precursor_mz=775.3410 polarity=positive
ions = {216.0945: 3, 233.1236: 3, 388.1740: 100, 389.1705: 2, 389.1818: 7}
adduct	[2M+H]+
formula	C20H20F3N5
fragments	388.1740 C20H21F3N5+, 216.0945 C12H11FN3+
smiles	CC(NC1CCc2nnc(-c3ccc(F)cc3)n2C1)c1ccc(C(F)F)nc1
instrument	Bruker timsTOF Pro 2
collision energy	40 eV
ccs	256.6
